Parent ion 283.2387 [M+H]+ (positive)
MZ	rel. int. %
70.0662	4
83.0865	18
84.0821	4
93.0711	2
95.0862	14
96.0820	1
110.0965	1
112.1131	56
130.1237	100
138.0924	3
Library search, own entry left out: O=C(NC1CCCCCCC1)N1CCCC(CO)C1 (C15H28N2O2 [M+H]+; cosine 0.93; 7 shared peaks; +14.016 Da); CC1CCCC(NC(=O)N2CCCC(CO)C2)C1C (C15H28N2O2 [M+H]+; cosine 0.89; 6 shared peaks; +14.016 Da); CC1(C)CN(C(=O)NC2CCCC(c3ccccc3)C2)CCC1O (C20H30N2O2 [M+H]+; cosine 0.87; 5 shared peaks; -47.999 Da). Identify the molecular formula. C16H30N2O2. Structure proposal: C1CCC(CO)CCN1C(=O)NCC1CCCCCC1. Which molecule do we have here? N-(cycloheptylmethyl)-4-(hydroxymethyl)azepane-1-carboxamide. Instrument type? Bruker timsTOF Pro 2. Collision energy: 40 eV. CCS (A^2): 173.9.
